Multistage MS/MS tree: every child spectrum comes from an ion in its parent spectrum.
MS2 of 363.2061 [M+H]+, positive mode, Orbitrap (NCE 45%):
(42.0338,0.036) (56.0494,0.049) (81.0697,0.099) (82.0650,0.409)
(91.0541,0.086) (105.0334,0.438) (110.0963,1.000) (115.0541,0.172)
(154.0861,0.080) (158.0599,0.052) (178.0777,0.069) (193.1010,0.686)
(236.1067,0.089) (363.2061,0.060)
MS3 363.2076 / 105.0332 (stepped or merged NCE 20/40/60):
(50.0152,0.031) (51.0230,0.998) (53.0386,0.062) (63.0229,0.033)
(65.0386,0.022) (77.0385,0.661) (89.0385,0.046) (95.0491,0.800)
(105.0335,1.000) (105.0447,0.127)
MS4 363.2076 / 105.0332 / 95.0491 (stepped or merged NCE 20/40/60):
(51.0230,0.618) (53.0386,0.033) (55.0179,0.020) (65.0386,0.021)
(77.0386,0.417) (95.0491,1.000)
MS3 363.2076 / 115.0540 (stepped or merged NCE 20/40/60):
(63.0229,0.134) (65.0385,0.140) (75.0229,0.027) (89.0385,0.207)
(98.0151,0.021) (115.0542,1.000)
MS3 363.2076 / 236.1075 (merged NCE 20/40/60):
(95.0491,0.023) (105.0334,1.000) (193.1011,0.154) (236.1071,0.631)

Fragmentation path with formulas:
C23H27N2O2+, minus C14H20N2O2 gives C9H7+
C23H27N2O2+, minus C7H13NO gives C16H14NO+
Question: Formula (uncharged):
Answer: C23H26N2O2
Question: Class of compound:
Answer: Organoheterocyclic compounds > Tetrahydroisoquinolines > 1-phenyltetrahydroisoquinolines
Question: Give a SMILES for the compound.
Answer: O=C(OC1CN2CCC1CC2)N1CCc2ccccc2C1c1ccccc1
Question: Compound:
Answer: Solifenacin
